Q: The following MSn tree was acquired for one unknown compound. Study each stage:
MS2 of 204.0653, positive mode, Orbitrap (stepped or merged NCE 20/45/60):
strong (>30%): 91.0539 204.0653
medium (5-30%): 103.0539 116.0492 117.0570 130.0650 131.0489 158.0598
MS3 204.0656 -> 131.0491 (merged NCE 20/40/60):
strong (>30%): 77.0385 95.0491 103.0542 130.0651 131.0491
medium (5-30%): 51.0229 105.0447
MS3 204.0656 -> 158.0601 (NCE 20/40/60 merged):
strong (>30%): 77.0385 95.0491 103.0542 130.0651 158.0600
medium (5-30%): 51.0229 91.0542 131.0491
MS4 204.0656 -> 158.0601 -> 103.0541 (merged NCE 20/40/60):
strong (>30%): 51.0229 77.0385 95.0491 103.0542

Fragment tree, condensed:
C11H10NO3+ -(CH2O2)-> C10H8NO+ -(C2HNO)-> C8H7+
Precursor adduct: [M+H]+
Top-ranked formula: C11H9NO3
SMILES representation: c1ccc(Cc2cnc(C(=O)O)o2)cc1
